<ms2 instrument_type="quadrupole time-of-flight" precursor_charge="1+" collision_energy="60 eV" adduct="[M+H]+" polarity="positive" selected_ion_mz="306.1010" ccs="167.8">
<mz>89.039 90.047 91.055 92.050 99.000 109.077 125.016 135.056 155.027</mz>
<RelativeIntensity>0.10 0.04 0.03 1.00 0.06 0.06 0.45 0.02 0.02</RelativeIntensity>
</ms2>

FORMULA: C15H16ClN3O2
SMILES: COc1cccc(Cl)c1CNC(=O)NCc1ccccn1
